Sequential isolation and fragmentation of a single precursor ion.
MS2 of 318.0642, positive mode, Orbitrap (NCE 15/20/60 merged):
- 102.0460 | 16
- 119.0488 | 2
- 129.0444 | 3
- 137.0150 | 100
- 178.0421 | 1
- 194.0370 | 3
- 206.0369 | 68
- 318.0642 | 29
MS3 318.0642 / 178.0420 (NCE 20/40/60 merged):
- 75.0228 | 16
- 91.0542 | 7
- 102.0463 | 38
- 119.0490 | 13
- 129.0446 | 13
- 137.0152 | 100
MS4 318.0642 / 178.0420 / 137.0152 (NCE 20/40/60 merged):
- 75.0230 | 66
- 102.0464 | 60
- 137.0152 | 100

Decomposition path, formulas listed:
C15H13ClN3O3+, minus C5H4N2O3 gives C10H9ClN+, minus C2H3N gives C8H6Cl+
Adduct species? [M+H]+. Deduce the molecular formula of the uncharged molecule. C15H12ClN3O3. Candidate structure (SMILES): Cc1nc(CNC(=O)c2cnco2)oc1-c1ccc(Cl)cc1.
